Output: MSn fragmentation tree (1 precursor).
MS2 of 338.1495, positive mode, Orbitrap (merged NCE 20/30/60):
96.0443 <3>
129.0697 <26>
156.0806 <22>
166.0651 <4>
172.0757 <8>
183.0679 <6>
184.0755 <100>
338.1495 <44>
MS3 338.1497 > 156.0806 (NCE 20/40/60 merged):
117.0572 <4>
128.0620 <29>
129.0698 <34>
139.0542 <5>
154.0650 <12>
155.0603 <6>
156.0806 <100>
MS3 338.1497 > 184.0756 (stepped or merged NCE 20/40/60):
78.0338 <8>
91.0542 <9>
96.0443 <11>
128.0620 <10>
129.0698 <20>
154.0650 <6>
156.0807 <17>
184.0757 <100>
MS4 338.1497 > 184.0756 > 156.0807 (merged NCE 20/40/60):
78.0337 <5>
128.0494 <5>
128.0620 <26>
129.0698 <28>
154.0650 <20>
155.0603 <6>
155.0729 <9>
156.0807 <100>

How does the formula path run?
C19H20N3O3+ -(C8H10N2O3)-> C11H10N+
C19H20N3O3+ -(C7H10N2O2)-> C12H10NO+ -(CO)-> C11H10N+
1. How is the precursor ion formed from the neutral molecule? [M+H]+
2. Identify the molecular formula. C19H19N3O3
3. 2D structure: Cc1noc(C)c1CC(=O)NCc1cccnc1Oc1ccccc1
4. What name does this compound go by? 2-(3,5-DIMETHYL-1,2-OXAZOL-4-YL)-N-[(2-PHENOXYPYRIDIN-3-YL)METHYL]ACETAMIDE
